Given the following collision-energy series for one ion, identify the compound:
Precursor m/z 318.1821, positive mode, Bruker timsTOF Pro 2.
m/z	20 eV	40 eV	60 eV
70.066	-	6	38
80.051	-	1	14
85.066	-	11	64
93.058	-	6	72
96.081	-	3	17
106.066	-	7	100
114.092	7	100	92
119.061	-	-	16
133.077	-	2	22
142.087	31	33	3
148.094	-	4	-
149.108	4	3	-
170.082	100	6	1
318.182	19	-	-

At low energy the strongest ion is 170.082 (C8H12NO3+), but at high energy 106.066 (C7H8N+) outgrows it.
Which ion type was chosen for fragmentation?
[M+H]+
Give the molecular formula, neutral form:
C17H23N3O3
Structure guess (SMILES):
O=C1C(O)CCCCN1CC(=O)N(Cc1ccncc1)C1CC1
